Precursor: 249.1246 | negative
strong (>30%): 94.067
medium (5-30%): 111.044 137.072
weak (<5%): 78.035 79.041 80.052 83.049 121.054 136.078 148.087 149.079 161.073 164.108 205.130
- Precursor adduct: [M-H]-
- Neutral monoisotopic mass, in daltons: 250.1317
- Formulas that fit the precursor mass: C13H18N2O3 (+0.5 ppm), C11H20F2N2S (+1.4 ppm), C11H23O4P (-6.1 ppm); 9 CHNOPSFCl formulas within 10 ppm
- Write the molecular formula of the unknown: C13H18N2O3
- Inferred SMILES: Cc1ccc(C(=O)NC(C)(C(=O)O)C2CC2)n1C
- Which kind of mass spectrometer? Bruker timsTOF Pro 2
- Collision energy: 40 eV
- CCS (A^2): 164.4
